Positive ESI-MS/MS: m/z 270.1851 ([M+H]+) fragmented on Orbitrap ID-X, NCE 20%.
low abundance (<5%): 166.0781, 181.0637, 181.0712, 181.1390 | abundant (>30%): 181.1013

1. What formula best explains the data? C18H23NO
2. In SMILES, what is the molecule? c1ccc(C)c(C(OCCN(C)C)c2ccccc2)c1
3. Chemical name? Lopac-O-3752
